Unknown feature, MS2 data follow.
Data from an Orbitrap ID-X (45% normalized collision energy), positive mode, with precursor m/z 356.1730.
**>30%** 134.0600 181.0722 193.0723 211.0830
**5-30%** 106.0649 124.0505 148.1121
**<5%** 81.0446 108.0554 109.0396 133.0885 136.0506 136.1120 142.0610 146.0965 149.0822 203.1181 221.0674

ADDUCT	[M+H]+
FORMULA	C18H21N5O3
SMILES	CC(C)c1ccc(NC(=O)Cn2cnc3c2c(=O)n(C)c(=O)n3C)cc1
